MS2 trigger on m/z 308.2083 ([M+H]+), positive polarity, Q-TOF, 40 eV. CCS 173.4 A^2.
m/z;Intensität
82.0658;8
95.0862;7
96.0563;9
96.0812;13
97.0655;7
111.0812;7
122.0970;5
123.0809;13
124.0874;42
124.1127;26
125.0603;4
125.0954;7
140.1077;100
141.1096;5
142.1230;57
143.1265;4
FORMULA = C15H25N5O2
SMILES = CCn1nc(C)c(CNC(=O)N2CCCC2C2CCCO2)n1
